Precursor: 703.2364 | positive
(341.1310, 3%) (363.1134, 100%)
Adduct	[2M+Na]+
Formula	C16H18F2N2O4
Precursor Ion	C32H36F4N4NaO8+
Groups	carboxylic acid, amide, benzene ring, pyrrolidine, aryl fluoride
Smiles	CC(=O)NC(CC(=O)N1CCC(C(=O)O)C1)c1c(F)cccc1F
Name	1-[3-(2,6-difluorophenyl)-3-acetamidopropanoyl]pyrrolidine-3-carboxylic acid
Instrument	Bruker timsTOF Pro 2
Collision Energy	stepped 20/40/60 eV
Ccs	252.1
